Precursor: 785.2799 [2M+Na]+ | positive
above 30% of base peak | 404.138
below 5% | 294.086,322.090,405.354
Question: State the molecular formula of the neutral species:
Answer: C16H23N5O4S
Question: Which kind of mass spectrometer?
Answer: Bruker timsTOF Pro 2
Question: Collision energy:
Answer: stepped 20/40/60 eV
Question: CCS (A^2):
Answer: 268.4
